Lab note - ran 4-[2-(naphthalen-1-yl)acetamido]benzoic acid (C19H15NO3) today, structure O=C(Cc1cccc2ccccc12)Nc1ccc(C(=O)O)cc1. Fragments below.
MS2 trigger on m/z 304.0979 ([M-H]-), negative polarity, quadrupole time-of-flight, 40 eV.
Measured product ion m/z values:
MAJOR (> 30 %) at m/z 118.0299 [C7H4NO-]; 141.0714 [C11H9-].
MODERATE (5–30 %) at m/z 92.0510 [C6H6N-]; 162.0201 [C8H4NO3-]; 167.0503 [C12H7O-].
